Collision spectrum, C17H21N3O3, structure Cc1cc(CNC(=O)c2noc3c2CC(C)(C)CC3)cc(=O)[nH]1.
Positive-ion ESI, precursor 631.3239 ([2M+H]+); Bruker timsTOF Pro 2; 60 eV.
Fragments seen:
122.0610, 5 = C7H8NO+; 125.0965, 3; 137.0710, 5 = C7H9N2O+; 139.0864, 3 = C7H11N2O+; 150.0916, 3 = C9H12NO+; 152.1076, 6 = C9H14NO+; 165.0665, 30 = C8H9N2O2+; 178.0865, 8 = C10H12NO2+; 180.1020, 4 = C10H14NO2+; 271.1444, 3; 298.1550, 3 = C17H20N3O2+; 316.1662, 100 = C17H22N3O3+
